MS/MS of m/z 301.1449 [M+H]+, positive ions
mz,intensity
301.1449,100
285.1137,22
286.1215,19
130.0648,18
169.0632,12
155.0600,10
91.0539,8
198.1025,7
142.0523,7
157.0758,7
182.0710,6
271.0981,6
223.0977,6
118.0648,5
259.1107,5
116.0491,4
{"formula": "C19H16N4", "precursor_ion": "C19H17N4+", "neutral_losses": "CH3 (a methyl radical) to 286.1215, C6H6 (benzene) to 223.0977", "smiles": "Cc1ccc(-n2c(C)nc3ncnc(-c4ccccc4)c32)cc1", "instrument": "Orbitrap ID-X", "collision_energy": "NCE 60%"}
